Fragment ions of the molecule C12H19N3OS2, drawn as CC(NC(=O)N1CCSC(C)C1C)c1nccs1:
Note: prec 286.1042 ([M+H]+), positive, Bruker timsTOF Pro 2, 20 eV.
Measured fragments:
286.105 = 8 (C12H20N3OS2+); 158.064 = 13 (C7H12NOS+); 155.028 = 100 (C6H7N2OS+); 132.085 = 45 (C6H14NS+); 115.058 = 5 (C6H11S+); 114.018 = 3; 112.022 = 44 (C5H6NS+)
CCS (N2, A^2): 165.7
